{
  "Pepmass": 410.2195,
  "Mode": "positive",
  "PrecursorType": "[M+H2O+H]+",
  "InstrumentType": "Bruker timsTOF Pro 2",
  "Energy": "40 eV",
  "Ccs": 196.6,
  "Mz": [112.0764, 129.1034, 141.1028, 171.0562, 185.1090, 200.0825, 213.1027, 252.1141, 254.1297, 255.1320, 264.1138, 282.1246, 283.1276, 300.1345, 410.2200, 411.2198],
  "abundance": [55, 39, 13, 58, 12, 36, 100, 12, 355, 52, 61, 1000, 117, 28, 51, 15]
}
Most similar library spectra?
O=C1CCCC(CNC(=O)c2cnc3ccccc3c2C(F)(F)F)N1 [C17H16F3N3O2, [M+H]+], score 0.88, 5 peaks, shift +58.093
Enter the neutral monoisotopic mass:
391.2008
Candidate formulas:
C13H27FN9O2P (+1.8 ppm), C22H25N5O2 (+2.1 ppm), C21H29NO6 (+5.6 ppm), C14H32F2N3O5P (-7.9 ppm); 63 CHNOPSFCl formulas within 10 ppm
Candidate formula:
C22H25N5O2
Major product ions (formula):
282.1246 C16H16N3O2+, 264.1138 C16H14N3O+, 254.1297 C15H16N3O+, 213.1027 C13H13N2O+, 171.0562 C10H7N2O+, 112.0764 C6H10NO+
In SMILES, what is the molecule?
Cc1ccc(Nc2cccc(C(=O)NC3CC(Cn4ccnc4)CC3O)c2)nc1
